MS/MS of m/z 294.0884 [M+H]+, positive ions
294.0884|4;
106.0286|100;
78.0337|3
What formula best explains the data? C16H11N3O3. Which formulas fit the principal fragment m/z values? 106.0286 C6H4NO+. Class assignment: Benzopyrans / 1-benzopyrans. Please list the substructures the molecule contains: amide, benzene ring, pyridine. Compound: STAT5 Inhibitor. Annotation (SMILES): O=C(NN=Cc1coc2ccccc2c1=O)c1cccnc1. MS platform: Orbitrap ID-X. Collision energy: NCE 20.
